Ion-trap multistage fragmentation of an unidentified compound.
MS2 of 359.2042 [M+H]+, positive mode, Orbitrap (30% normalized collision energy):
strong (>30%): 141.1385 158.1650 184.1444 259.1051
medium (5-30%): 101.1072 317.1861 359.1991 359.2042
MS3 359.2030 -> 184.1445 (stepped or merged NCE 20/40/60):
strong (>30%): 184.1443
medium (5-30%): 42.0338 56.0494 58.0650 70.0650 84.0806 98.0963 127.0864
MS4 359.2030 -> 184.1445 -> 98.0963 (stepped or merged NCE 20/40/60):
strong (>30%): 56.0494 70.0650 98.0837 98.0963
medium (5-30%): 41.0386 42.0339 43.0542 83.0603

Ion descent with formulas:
C17H26F3N4O+ -(C8H8F3N)-> C9H18N3O+ -(C3H6N2O)-> C6H12N+
FORMULA	C17H25F3N4O
NAME	3-[1-(4-methylpiperazin-1-yl)propan-2-yl]-1-{[3-(trifluoromethyl)phenyl]methyl}urea
SMILES	CC(CN1CCN(C)CC1)NC(=O)NCc1cccc(C(F)(F)F)c1
